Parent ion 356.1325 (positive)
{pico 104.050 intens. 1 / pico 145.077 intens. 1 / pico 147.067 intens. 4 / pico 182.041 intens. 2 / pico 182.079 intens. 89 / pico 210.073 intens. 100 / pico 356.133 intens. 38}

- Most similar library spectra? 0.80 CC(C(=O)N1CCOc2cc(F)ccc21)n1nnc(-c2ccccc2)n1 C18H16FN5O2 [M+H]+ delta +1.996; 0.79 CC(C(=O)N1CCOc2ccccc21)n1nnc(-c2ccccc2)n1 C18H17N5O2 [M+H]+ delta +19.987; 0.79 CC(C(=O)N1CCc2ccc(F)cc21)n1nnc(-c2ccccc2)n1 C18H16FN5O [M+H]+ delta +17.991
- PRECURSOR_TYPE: [M+H]+
- Elemental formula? C18H15F2N5O
- Annotate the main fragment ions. 210.073 C11H10F2NO+; 182.079 C10H10F2N+
- Tentative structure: n1(C(C)C(=O)N2CCc3c(F)cc(F)cc32)nnc(-c2ccccc2)n1
- Which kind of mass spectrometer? Bruker timsTOF Pro 2
- CE: 20 eV
- CCS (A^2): 187.2
